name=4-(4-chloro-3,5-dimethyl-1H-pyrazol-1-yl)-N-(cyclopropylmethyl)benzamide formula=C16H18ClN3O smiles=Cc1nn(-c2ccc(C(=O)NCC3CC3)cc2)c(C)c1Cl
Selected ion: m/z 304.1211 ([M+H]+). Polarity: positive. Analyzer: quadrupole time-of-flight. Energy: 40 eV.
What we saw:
peakList = [(164.027, 59), (199.087, 38, "C12H11N2O+"), (205.054, 32, "C11H10ClN2+"), (206.061, 86), (207.069, 93, "C11H12ClN2+"), (233.048, 100, "C12H10ClN2O+"), (250.075, 35, "C12H13ClN3O+"), (304.122, 70, "C16H19ClN3O+")]
Collision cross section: 182.0
